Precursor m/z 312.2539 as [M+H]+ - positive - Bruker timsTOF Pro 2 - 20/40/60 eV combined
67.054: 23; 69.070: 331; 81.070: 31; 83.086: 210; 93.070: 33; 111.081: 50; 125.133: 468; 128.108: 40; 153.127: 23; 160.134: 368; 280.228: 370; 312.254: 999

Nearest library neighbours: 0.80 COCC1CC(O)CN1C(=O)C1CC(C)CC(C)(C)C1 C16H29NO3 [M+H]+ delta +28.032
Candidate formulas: C18H33NO3 (+1.9 ppm), C16H30FN5 (-6.1 ppm), C11H30FN7O2 (+6.8 ppm), C16H32F3NO (+9.7 ppm), C13H31F2N5O (-9.8 ppm)
Which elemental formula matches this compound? C18H33NO3
Structure, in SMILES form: COCC(NC(=O)C1CC(C)CC(C)(C)C1)C1CCOCC1
